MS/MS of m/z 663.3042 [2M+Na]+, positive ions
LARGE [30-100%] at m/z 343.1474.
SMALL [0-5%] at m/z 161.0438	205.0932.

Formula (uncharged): C12H19F3N6O
Predicted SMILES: N1(CC(F)(F)F)CCCN(C(=O)NCc2ncn(C)n2)CC1
Can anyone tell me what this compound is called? N-[(1-methyl-1H-1,2,4-triazol-3-yl)methyl]-4-(2,2,2-trifluoroethyl)-1,4-diazepane-1-carboxamide
Instrument: Bruker timsTOF Pro 2
Which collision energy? 40 eV
Collision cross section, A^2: 237.4
